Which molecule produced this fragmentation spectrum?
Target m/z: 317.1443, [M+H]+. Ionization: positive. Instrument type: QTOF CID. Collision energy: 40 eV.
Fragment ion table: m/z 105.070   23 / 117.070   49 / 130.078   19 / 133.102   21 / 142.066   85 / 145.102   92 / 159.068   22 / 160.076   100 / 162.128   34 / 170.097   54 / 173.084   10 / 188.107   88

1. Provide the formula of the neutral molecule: C16H20N4OS
2. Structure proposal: C(C)(NC(=O)N1CCc2cc(CC)ccc2C1)c1csnn1
